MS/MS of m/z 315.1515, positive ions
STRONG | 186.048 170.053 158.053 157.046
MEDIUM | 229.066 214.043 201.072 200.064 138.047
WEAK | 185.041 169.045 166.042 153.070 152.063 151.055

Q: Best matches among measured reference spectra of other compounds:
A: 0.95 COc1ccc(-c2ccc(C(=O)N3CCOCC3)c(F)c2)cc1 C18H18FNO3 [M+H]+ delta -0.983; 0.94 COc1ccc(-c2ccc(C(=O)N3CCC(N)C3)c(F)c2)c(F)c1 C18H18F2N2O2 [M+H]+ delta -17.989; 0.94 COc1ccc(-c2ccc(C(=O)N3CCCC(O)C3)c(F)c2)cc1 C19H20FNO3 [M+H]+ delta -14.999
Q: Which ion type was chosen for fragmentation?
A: [M+H]+
Q: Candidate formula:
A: C18H19FN2O2
Q: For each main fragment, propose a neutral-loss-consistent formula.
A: 186.048 C12H7FO+, 170.053 C12H7F+, 158.053 C11H7F+
Q: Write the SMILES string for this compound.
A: COc1ccc(-c2ccc(C(=O)N3CCC(N)C3)c(F)c2)cc1
Q: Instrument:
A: Bruker timsTOF Pro 2
Q: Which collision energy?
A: 60 eV
